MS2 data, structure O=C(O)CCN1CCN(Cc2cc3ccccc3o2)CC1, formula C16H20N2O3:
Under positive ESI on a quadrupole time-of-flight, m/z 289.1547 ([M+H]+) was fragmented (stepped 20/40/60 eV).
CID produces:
m/z:
289.155, 157.098, 131.049, 103.054, 77.039
I(rel):
6, 2, 100, 7, 9
Ion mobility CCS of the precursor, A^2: 172.6
